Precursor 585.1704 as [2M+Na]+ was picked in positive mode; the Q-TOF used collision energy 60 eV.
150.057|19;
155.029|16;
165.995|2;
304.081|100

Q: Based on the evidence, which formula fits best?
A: C13H15NO6
Q: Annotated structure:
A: c1(C(=O)O)cc(OC)ccc1NC(=O)C1COCCO1
Q: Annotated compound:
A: 2-(1,4-dioxane-2-amido)-5-methoxybenzoic acid
